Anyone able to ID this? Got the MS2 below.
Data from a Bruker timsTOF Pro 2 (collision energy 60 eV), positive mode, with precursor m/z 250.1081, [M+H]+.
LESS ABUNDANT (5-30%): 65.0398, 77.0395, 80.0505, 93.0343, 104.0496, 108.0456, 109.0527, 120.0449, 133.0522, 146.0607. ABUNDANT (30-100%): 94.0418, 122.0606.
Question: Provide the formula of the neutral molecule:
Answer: C13H15NO4
Question: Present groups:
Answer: carboxylic acid; lactam; benzene ring
Question: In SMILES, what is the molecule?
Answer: CCOc1ccc(N2CC(C(=O)O)CC2=O)cc1
